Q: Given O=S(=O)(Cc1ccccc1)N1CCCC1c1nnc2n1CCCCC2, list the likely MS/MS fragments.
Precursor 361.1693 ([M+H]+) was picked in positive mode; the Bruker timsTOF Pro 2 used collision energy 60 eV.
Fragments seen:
strong (>30%): 91.0546 [C7H7+]
medium (5-30%): 138.1034 [C7H12N3+] 164.1189 [C9H14N3+]
weak (<5%): 65.0390 96.0561 [C4H6N3+] 162.1036 [C9H12N3+] 163.0985 [C8H11N4+]
